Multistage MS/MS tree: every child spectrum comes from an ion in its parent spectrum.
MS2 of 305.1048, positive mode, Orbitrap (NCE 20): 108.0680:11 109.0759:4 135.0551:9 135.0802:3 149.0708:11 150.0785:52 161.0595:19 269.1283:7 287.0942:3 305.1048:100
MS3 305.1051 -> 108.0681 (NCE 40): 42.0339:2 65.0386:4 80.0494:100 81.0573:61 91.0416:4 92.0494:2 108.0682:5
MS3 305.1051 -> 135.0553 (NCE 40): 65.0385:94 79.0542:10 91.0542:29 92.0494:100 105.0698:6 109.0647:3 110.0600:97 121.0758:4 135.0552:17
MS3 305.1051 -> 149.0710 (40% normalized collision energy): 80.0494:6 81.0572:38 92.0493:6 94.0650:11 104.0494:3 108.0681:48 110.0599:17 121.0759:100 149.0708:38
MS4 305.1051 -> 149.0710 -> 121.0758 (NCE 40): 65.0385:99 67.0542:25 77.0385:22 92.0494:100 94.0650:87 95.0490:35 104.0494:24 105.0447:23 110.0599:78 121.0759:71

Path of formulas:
C16H18ClN2O2+ -(C10H10ClO2)-> C6H8N2+
C16H18ClN2O2+ -(C9H11ClO)-> C7H7N2O+
C16H18ClN2O2+ -(C8H9ClO)-> C8H9N2O+ -(CO)-> C7H9N2+
- Ion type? [M+H]+
- Which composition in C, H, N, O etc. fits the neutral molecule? C16H17ClN2O2
- Title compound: 2-(2-chloro-4,6-dimethylphenoxy)-N-(6-methylpyridin-2-yl)acetamide
- Give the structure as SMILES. Cc1cc(C)c(OCC(=O)Nc2cccc(C)n2)c(Cl)c1
